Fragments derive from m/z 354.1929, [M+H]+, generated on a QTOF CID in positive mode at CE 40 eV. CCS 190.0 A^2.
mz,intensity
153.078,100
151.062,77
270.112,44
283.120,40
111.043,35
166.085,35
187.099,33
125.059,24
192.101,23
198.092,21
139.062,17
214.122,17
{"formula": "C19H23N5O2", "smiles": "COc1ccc2[nH]cc(C3CCN(c4ncnc(N)c4OC)CC3)c2c1", "name": "5-methoxy-6-[4-(5-methoxy-1H-indol-3-yl)piperidin-1-yl]pyrimidin-4-amine"}
